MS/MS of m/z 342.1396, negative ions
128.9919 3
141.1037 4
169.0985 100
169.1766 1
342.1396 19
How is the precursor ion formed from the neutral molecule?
[M-H]-
Provide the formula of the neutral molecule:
C16H23ClFN3O2
Canonical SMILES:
CCC(C)NC(=O)C(C)NC(=O)N(C)Cc1ccc(Cl)c(F)c1
Which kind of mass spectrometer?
Bruker timsTOF Pro 2
CE:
20 eV
CCS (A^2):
183.2
